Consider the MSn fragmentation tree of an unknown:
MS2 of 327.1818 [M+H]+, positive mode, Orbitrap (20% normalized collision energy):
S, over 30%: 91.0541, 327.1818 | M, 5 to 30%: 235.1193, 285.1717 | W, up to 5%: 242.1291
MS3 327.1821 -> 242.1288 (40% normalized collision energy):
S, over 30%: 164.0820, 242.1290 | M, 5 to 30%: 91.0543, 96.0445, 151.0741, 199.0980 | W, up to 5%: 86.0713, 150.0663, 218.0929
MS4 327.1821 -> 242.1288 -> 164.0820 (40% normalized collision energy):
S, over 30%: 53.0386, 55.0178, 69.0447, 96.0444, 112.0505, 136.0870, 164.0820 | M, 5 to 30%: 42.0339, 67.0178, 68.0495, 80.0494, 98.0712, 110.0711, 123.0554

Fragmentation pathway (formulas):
C18H23N4O2+ -(C4H7NO)-> C14H16N3O+ -(C6H6)-> C8H10N3O+
Formula	C18H22N4O2
Smiles	CC(=O)N1CCN(c2nc(C)cc(OCc3ccccc3)n2)CC1
